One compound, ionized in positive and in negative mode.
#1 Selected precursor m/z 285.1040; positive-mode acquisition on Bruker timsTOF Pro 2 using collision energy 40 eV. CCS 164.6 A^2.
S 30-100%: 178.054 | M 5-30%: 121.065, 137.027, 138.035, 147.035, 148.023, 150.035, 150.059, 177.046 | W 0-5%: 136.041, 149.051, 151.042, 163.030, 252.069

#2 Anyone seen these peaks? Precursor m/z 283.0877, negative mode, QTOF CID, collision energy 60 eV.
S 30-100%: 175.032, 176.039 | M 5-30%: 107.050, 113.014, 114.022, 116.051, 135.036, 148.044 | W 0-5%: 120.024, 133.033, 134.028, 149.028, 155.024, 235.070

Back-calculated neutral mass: 284.0967 from 285.1040 as [M+H]+; 284.0950 from 283.0877 as [M-H]-.
Question: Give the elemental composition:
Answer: C16H13FN2O2
Question: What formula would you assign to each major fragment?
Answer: from the [M+H]+ precursor, 178.054 C9H7FN2O+, 177.046 C9H6FN2O+, 150.059 C8H7FN2+, 147.035 C8H4FN2+, 121.065 C8H9O+
Question: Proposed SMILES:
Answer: c1(OCc2nc3cc(F)ccc3c(=O)[nH]2)ccccc1C
